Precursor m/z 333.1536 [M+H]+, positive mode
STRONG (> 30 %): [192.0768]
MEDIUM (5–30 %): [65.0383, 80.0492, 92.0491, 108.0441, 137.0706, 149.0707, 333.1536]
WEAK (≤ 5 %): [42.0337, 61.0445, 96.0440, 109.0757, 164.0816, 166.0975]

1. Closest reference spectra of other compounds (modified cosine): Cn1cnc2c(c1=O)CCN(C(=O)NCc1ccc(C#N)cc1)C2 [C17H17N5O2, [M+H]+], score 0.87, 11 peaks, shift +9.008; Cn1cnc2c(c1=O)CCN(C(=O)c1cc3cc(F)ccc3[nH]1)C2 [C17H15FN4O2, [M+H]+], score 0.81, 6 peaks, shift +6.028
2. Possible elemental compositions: C14H19F3N4O2 (+0.9 ppm), C12H16N10O2 (+1.7 ppm), C15H24O8 (-2.4 ppm), C18H27Cl2F (-3.2 ppm), C9H20ClF3N8 (+3.5 ppm); 25 CHNOPSFCl formulas within 5 ppm
3. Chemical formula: C14H19F3N4O2
4. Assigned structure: n1(C)cnc2c(c1=O)CCN(C(=O)NC(C(C)C)C(F)(F)F)C2
5. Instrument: Orbitrap ID-X
6. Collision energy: NCE 15/20/30/60 merged
